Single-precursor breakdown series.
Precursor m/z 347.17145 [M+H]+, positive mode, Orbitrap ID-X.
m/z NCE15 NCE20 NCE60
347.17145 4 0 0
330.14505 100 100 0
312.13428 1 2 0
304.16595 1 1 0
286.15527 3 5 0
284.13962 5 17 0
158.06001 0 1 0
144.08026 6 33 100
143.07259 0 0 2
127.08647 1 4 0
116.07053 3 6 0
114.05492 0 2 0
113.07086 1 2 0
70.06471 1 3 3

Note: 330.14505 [C17H20N3O4+] is the top peak at low CE, replaced by 144.08026 [C10H10N+] once the energy is high.
FRAGMENTS: 330.14505 C17H20N3O4+, 284.13962 C16H18N3O2+, 144.08026 C10H10N+
FORMULA: C17H22N4O4
CLASS: Carboxylic acids and derivatives / Amino acids, peptides, and analogues
SMILES: Cc1cccc2c1ccn2CC(=O)NC(CCCNC(N)=O)C(=O)O
